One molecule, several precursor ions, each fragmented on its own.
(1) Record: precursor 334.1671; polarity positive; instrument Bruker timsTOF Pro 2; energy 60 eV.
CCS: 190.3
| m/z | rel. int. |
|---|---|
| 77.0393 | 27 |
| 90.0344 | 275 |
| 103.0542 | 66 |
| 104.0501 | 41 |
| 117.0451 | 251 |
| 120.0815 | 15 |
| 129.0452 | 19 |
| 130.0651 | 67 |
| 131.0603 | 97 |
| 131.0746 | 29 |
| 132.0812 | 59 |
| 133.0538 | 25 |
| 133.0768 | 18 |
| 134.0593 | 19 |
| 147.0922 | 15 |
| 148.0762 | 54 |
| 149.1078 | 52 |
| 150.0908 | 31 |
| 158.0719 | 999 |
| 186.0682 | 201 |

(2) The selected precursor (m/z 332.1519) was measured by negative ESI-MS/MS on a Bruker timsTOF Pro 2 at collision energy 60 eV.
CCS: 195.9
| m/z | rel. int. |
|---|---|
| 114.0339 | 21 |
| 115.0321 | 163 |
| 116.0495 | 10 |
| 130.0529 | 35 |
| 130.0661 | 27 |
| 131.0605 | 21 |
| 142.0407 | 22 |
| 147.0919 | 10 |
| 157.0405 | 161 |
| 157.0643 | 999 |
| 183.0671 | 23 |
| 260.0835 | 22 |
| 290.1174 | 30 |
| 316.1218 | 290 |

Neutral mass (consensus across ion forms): 333.1598 from 334.1671 as [M+H]+; 333.1592 from 332.1519 as [M-H]-
Formula: C19H19N5O
Fragments: from the [M+H]+ precursor, 186.0682 C10H8N3O+, 158.0719 C9H8N3+, 131.0603 C8H7N2+, 117.0451 C7H5N2+, 90.0344 C6H4N+
Smiles: c1c(NC(=O)c2ccc(-c3nnc(C)[nH]3)cc2)ccc2c1N(C)CC2
